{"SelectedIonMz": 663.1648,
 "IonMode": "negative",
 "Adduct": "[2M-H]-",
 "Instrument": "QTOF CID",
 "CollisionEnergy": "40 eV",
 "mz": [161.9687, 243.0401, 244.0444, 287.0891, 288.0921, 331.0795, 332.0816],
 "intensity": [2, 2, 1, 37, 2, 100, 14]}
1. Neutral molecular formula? C13H20N2O4S2
2. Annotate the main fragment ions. 331.0795 C13H19N2O4S2-, 287.0891 C12H19N2O2S2-
3. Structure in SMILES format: N(C)(CC(=O)O)C1CCCN(S(=O)(=O)c2cccs2)CC1
4. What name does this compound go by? 2-{methyl[1-(thiophene-2-sulfonyl)azepan-4-yl]amino}acetic acid
